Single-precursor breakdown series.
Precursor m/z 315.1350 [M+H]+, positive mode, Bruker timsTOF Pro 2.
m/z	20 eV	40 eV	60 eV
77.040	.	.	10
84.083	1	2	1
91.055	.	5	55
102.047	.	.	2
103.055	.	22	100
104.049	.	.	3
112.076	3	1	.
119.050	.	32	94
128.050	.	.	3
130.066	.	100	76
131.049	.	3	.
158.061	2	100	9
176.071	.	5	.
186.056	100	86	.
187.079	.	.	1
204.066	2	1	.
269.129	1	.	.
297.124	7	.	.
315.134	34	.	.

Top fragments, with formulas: 186.056 C11H8NO2+; 158.061 C10H8NO+; 130.066 C9H8N+; 91.055 C7H7+
What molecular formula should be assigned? C17H18N2O4
Proposed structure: Cc1ccc(-c2ocnc2C(=O)N2CCCC(C(=O)O)C2)cc1
